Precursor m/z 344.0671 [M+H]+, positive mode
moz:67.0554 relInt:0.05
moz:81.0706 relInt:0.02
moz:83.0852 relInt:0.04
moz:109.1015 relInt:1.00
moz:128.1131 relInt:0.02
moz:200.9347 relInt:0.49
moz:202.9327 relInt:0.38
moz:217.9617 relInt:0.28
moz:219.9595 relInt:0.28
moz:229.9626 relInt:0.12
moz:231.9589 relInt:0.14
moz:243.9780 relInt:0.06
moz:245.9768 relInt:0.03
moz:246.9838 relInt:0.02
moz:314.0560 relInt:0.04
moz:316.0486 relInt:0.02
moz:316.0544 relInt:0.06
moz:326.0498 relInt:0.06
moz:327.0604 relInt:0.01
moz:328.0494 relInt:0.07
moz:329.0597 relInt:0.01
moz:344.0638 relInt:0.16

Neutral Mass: 343.0583
Formula: C15H19BrFNO2
Fragments: 314.0560 C14H18BrFNO+, 243.9780 C9H8BrFNO+, 229.9626 C8H6BrFNO+, 217.9617 C7H6BrFNO+, 200.9347 C7H3BrFO+, 109.1015 C8H13+, 83.0852 C6H11+, 67.0554 C5H7+
Neutral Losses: CH2O (formaldehyde) to 314.0560
Smiles: CC1CC(CCNC(=O)c2cc(F)ccc2Br)CCO1
Instrument: Bruker timsTOF Pro 2
Collision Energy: 20 eV
Ccs: 167.1
